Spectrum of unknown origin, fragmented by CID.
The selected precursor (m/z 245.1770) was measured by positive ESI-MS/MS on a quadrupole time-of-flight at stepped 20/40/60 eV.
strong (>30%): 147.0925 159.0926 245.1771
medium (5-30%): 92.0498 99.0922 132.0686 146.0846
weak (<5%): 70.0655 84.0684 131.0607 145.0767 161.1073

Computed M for [M+H]+: 245.1770 - 1.0073 = 244.1697
Exam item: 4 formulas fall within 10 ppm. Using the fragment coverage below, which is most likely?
C11H21FN4O -0.9 ppm, 9%
C13H25ClN2 -3.7 ppm, 9%
C14H20N4 +3.8 ppm, 99%
Formula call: C14H20N4 | +3.8 ppm | RDBE 7
MS2 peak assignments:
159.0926 C10H11N2+, loss of C4H10N2
147.0925 C9H11N2+, loss of C5H10N2
146.0846 C9H10N2+, loss of C5H11N2
132.0686 C8H8N2+, loss of C6H13N2
131.0607 C8H7N2+, loss of C6H14N2
99.0922 C5H11N2+, loss of C9H10N2
Structural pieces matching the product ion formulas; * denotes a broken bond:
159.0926 *Cc1c(C)nc2cc(C)ccn12
147.0925 *c1c(C)nc2cc(C)ccn12
146.0846 *c1c(C)nc2cc(C)ccn12
99.0922 *CN1CCNCC1
With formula C14H20N4, the structure that explains the spectrum is Cc1ccn2c(CN3CCNCC3)c(C)nc2c1.
